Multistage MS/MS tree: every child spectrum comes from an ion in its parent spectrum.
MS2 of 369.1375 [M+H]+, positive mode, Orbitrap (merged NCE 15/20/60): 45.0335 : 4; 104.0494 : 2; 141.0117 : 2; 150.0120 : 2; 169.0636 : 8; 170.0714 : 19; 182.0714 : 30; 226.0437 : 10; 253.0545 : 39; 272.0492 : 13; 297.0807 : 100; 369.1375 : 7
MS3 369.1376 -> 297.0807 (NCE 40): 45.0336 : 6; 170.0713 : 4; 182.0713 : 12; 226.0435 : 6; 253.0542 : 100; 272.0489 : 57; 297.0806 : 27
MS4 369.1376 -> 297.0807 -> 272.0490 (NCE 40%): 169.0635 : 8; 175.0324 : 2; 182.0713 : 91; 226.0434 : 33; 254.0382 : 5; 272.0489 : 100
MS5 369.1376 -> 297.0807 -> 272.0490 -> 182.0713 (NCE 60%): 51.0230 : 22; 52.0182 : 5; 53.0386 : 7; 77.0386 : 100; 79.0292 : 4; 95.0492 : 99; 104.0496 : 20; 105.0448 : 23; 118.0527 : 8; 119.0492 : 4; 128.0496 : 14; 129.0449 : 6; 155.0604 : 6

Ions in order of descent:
C19H21N4O2S+ -(C4H8O)-> C15H13N4OS+
Assigned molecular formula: C19H20N4O2S
Molecular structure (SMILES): CC1(C)COCCN1C(=O)c1csc(-c2cnn(-c3ccccc3)c2)n1
